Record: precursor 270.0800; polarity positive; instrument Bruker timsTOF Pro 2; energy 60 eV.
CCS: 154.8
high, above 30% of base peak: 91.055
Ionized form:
[M+H]+
Deduce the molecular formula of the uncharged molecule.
C12H15NO4S
Fragment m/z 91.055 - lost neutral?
C5H9NO4S
Functional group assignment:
carboxylic acid, sulfonamide, benzene ring, pyrrolidine
What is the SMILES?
Cc1cccc(S(=O)(=O)N2CCC(C(=O)O)C2)c1
Putative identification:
1-(3-methylbenzenesulfonyl)pyrrolidine-3-carboxylic acid
